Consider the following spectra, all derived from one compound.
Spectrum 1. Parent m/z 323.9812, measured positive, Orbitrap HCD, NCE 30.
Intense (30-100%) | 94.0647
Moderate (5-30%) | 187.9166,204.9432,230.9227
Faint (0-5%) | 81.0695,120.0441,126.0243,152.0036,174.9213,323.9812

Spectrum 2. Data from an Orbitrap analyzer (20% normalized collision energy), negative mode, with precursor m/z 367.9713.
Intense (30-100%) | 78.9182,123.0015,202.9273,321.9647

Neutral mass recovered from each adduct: 322.9739 from 323.9812 as [M+H]+, 322.9731 from 367.9713 as [M+HCOO]-.
Question: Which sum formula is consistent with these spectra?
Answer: C12H10BrN3OS
Question: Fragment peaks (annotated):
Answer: from the [M+H]+ precursor, 230.9227 C6H4BrN2OS+, 204.9432 C5H6BrN2S+, 187.9166 C5H3BrNS+, 120.0441 C7H6NO+, 94.0647 C6H8N+
Question: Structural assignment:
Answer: O=C(NN=Cc1ccc(Br)s1)Nc1ccccc1
